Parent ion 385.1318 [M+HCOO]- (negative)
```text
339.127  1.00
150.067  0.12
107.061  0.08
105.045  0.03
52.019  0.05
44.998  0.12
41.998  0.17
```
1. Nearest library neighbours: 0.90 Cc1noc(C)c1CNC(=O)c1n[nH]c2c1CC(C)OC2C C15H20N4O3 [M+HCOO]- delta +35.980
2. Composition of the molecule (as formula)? C18H17FN4O2
3. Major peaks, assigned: 339.127 C18H16FN4O2-, 150.067 C7H8N3O-, 41.998 CNO-
4. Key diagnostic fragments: 41.998 = cyanate
5. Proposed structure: O=C(NCCc1coc(-c2ccc(F)cc2)n1)c1n[nH]c2c1CCC2
6. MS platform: Orbitrap ID-X
7. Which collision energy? stepped or merged NCE 15/20/60
